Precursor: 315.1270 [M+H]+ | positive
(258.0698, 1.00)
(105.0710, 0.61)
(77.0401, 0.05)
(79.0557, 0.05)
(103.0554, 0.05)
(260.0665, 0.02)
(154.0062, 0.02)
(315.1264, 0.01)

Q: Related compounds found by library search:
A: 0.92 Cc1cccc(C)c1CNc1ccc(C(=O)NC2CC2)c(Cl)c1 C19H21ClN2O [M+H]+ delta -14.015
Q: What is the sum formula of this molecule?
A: C18H19ClN2O
Q: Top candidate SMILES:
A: c1cccc(C)c1CNc1ccc(C(=O)NC2CC2)c(Cl)c1
Q: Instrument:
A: Bruker timsTOF Pro 2
Q: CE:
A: stepped 20/40/60 eV
